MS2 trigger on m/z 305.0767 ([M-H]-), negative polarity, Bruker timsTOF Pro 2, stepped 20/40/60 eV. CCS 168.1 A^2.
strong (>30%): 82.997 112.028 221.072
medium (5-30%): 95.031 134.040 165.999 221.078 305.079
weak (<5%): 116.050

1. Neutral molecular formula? C15H15FN2O2S
2. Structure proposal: CN(Cc1ccc(F)cc1)C(=O)CNC(=O)c1cccs1
